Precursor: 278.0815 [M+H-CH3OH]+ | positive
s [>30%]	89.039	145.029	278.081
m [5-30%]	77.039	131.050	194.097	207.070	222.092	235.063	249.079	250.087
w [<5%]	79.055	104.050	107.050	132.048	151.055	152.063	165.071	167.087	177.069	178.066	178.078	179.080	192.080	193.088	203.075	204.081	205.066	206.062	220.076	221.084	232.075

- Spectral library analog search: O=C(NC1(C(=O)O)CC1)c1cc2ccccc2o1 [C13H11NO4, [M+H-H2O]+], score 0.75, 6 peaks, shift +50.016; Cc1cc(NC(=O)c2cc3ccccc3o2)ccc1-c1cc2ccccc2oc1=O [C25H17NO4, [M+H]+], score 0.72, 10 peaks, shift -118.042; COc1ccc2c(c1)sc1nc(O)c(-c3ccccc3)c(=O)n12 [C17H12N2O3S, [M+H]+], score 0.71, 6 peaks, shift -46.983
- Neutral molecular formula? C18H15NO4
- What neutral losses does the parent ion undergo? CO (carbon monoxide) to 250.087
- Structure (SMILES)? COC(=O)c1ccc(C)c(NC(=O)c2cc3ccccc3o2)c1
- Name: methyl 3-(1-benzofuran-2-amido)-4-methylbenzoate
- Instrument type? Bruker timsTOF Pro 2
- Collision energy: stepped 20/40/60 eV
- Collision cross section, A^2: 164.4
